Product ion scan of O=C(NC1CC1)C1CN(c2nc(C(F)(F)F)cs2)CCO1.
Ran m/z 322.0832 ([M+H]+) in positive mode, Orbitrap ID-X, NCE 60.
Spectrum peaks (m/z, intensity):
[
'181.0042' '999',
'237.0306' '913',
'217.0243' '684',
'160.9980' '315',
'58.0651' '293',
'193.0042' '280',
'179.0085' '278',
'209.0357' '182',
'199.0137' '154',
'195.0199' '130',
'208.9993' '106',
'175.0138' '103'
]
